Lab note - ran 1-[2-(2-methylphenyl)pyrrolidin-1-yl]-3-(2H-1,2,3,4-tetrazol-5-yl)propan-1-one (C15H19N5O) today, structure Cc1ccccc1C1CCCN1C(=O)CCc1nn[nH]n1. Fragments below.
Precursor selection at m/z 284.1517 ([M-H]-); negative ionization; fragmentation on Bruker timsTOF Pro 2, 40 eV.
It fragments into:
moz:84.0445 intensity:42 | moz:91.0546 intensity:124 | moz:95.0250 intensity:50 | moz:95.0348 intensity:28 | moz:110.0612 intensity:186 | moz:115.0559 intensity:74 | moz:123.0314 intensity:167 | moz:129.0712 intensity:47 | moz:131.0506 intensity:359 | moz:131.0865 intensity:1000 | moz:132.0803 intensity:28 | moz:158.0971 intensity:45 | moz:174.0919 intensity:62 | moz:202.1239 intensity:37 | moz:284.1538 intensity:24
Ion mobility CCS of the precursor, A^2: 167.5
